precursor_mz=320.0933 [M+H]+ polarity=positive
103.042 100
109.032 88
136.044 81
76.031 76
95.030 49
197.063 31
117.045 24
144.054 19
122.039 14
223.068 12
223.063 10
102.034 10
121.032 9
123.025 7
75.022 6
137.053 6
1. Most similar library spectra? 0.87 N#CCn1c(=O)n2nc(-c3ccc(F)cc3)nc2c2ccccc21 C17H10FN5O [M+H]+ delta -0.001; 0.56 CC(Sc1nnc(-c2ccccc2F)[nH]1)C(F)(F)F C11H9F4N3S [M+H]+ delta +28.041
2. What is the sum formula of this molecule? C17H10FN5O
3. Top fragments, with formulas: 95.030 C6H4F+; 75.022 C6H3+
4. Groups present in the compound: nitrile; benzene ring; pyrimidine; aryl fluoride
5. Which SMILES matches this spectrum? N#CCn1c(=O)n2nc(-c3cccc(F)c3)nc2c2ccccc21
6. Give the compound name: 2-[2-(3-fluorophenyl)-5-oxo-5H,6H-[1,2,4]triazolo[1,5-c]quinazolin-6-yl]acetonitrile
7. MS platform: Bruker timsTOF Pro 2
8. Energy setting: 60 eV
9. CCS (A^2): 174.8
